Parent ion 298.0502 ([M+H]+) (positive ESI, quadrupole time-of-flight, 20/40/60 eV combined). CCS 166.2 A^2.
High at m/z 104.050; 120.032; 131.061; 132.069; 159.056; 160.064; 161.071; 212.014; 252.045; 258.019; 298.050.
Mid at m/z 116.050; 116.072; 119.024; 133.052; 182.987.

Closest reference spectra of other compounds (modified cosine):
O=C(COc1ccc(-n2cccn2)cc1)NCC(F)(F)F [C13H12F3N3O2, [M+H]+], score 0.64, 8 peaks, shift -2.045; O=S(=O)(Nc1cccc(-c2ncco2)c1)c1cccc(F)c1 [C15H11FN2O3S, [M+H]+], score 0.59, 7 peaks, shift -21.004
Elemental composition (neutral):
C11H11N3O5S
Notes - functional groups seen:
carboxylic acid, sulfonamide, pyridine
Assigned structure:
O=C(O)CNS(=O)(=O)c1cnc2onc(C3CC3)c2c1
